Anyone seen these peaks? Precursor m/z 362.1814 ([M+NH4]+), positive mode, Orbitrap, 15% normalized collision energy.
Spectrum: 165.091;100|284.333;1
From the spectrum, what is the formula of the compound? C16H24O8. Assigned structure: COc1ccc(C(OC2OC(CO)C(O)C(O)C2O)C(C)O)cc1.
